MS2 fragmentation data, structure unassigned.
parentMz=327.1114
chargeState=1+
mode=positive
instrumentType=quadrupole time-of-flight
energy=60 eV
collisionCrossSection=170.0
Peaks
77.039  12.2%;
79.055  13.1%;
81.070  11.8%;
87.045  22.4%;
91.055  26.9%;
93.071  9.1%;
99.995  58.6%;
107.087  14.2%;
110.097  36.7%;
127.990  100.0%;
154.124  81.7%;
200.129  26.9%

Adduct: [M+H]+
Identify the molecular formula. C15H19ClN2O4
Can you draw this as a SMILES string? O=C(O)C1CCC(C2CCN(C(=O)c3cc(Cl)c[nH]3)CC2)O1
